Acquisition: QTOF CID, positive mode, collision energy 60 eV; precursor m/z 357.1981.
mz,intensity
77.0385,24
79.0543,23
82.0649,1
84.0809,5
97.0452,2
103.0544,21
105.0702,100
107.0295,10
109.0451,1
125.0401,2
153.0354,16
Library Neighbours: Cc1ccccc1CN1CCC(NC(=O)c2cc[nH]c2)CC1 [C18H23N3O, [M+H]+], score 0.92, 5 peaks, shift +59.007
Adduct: [M+H]+
Candidate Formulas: C13H32N4O3S2 (-2.1 ppm), C21H25FN2O2 (+2.3 ppm), C14H30FN2O5P (+8.9 ppm), C11H29ClN8OS (+9.7 ppm); 48 CHNOPSFCl formulas within 10 ppm
Formula: C21H25FN2O2
Precursor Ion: C21H26FN2O2+
Fragments: 153.0354 C8H6FO2+; 107.0295 C7H4F+; 105.0702 C8H9+; 103.0544 C8H7+; 84.0809 C5H10N+; 79.0543 C6H7+; 77.0385 C6H5+
Smiles: CC(c1ccccc1)N1CCC(NC(=O)c2ccc(CO)c(F)c2)CC1
